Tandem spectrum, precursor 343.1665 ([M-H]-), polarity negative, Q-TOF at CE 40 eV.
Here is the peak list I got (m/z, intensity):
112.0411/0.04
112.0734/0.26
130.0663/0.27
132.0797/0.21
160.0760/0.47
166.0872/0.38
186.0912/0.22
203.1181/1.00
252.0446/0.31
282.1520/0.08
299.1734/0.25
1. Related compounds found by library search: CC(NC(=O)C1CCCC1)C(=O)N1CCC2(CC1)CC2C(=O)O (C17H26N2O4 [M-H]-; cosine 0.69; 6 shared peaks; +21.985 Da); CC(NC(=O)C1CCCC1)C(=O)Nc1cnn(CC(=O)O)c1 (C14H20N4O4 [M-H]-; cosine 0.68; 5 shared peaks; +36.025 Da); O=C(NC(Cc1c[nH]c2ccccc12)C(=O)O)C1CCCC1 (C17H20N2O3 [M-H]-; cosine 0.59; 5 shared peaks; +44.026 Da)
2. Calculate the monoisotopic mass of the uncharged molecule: 344.1736
3. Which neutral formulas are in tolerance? C19H24N2O4 (+0.5 ppm), C22H23F3 (-4.1 ppm), C20H25FN2S (+4.4 ppm), C11H29ClN6O2S (-6.8 ppm), C22H26ClF (+8.9 ppm); 51 CHNOPSFCl formulas within 10 ppm
4. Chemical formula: C19H24N2O4
5. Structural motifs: carboxylic acid; amide; benzene ring
6. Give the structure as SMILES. CC(NC(=O)C1CCCC1)C(=O)N1CCc2c(cccc2C(=O)O)C1
